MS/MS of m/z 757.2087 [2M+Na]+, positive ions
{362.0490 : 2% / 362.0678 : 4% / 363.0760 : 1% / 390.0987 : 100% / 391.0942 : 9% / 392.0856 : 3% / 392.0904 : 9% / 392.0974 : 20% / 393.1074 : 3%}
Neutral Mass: 367.1088
Formula: C20H18ClN3O2
Instrument: Bruker timsTOF Pro 2
Collision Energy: 60 eV
Ccs: 275.4
